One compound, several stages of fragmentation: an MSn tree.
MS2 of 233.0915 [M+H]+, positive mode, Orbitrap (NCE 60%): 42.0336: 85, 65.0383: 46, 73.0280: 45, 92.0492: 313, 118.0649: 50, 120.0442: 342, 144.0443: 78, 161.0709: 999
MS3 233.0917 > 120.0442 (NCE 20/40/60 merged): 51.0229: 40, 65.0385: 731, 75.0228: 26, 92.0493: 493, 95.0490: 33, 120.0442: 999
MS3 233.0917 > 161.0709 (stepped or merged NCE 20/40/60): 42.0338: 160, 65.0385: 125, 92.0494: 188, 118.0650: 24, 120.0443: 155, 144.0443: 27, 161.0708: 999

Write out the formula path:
C12H13N2O3+ -(C3H4O2)-> C9H9N2O+
{"formula": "C12H12N2O3", "smiles": "Cc1nc2ccccc2c(=O)n1CCC(=O)O", "name": "3-(2-METHYL-4-OXO-4H-QUINAZOLIN-3-YL)-PROPIONIC ACID"}
